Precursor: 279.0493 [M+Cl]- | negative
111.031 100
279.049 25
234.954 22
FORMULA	C8H12N4O5
GROUPS	amide, alcohol
SMILES	NC(=O)c1ncn(C2OC(CO)C(O)C2O)n1
NAME	ribavirin
MAIN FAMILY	Trichocomaceae
INSTRUMENT	Orbitrap ID-X
COLLISION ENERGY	20% (normalized)
